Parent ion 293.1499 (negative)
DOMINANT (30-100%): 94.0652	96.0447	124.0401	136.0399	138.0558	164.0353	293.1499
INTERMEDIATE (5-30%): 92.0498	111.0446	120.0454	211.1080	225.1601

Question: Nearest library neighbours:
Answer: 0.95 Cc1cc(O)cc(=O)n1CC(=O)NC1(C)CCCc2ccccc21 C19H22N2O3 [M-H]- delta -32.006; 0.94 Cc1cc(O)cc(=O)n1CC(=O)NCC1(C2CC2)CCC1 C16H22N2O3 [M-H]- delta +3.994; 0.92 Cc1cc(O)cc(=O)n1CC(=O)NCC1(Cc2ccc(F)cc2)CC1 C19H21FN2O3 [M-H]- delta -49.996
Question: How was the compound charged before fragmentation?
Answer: [M-H]-
Question: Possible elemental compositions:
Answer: C15H22N2O4 (-2.7 ppm), C8H22N8O2S (-5.0 ppm), C8H19F5N6 (-6.7 ppm), C18H21F3 (-8.0 ppm); 22 CHNOPSFCl formulas within 10 ppm
Question: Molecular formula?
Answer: C15H22N2O4
Question: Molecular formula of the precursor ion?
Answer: C15H21N2O4-
Question: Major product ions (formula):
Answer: 164.0353 C8H6NO3-; 138.0558 C7H8NO2-; 124.0401 C6H6NO2-
Question: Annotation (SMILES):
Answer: CCC1(NC(=O)Cn2c(C)cc(O)cc2=O)CCOCC1
Question: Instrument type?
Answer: Bruker timsTOF Pro 2
Question: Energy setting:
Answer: 40 eV
Question: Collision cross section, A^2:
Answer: 179.4
